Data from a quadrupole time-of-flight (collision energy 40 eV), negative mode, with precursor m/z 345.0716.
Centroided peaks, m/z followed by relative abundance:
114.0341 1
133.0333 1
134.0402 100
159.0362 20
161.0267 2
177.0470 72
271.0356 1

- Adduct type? [M-H]-
- Elemental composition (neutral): C17H15FN2O3S
- Proposed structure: COC(=O)CC(NC(=O)c1c[nH]c2ccc(F)cc12)c1cccs1
- Exam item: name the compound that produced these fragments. methyl 3-[(5-fluoro-1H-indol-3-yl)formamido]-3-(thiophen-2-yl)propanoate
